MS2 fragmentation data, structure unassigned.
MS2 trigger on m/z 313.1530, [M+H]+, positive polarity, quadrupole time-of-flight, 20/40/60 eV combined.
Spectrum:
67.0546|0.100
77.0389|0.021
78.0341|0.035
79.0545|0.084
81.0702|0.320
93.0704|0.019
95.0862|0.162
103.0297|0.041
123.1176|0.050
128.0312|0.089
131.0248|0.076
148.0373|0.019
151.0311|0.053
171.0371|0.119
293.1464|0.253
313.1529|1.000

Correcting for [M+H]+, the parent compound comes out at 313.1530 - 1.0073 = 312.1457 Da.
There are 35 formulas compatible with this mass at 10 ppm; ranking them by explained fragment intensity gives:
C16H19F3N2O +2.5 ppm, 100%
C9H16F4N8 +7.4 ppm, 96%
C19H18F2N2 +6.1 ppm, 93%
C16H19F3N2O is favoured by the fragmentation data (+2.5 ppm; RDBE 7).
Fragment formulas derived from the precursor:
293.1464 C16H19F2N2O+, loss of hydrogen fluoride (FH)
171.0371 C7H5F2N2O+, loss of C9H15F
95.0862 C7H11+, loss of C9H9F3N2O
81.0702 C6H9+, loss of C10H11F3N2O
67.0546 C5H7+, loss of C11H13F3N2O
Our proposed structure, O=C(NCCC1CC2CCC1C2)c1cccnc1C(F)(F)F, matches the formula C16H19F3N2O.
